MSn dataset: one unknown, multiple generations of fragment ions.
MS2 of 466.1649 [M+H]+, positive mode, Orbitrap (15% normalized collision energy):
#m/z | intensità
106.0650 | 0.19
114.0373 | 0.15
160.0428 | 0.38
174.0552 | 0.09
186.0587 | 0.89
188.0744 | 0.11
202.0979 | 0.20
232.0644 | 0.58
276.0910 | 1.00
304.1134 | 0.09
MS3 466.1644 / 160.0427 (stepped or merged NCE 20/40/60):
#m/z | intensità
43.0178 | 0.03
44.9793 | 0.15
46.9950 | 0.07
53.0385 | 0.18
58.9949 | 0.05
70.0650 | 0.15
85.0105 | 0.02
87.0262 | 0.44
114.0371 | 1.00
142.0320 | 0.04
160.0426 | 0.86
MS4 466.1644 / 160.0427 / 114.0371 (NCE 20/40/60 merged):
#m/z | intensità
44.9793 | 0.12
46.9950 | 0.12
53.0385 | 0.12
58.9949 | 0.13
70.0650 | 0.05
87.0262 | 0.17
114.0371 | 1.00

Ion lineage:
C21H28N3O7S+, minus C15H18N2O5 gives C6H10NO2S+, minus CH2O2 gives C5H8NS+
Q: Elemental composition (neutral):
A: C21H27N3O7S
Q: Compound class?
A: Beta lactams
Q: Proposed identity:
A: bacampicillin
Q: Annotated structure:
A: CC1(C)SC2C(NC(=O)C(N)c3ccccc3)C(=O)N2C1C(=O)OC(C)OC(=O)OCC
